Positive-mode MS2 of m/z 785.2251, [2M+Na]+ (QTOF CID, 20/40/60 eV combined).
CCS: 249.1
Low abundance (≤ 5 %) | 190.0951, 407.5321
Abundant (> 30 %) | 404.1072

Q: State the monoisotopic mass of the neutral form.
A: 381.1188
Q: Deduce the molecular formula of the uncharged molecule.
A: C19H18F3NO4
Q: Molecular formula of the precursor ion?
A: C38H36F6N2NaO8+
Q: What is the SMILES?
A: O=C(O)C(C)c1cccc(NC(=O)Cc2cccc(OCC(F)(F)F)c2)c1
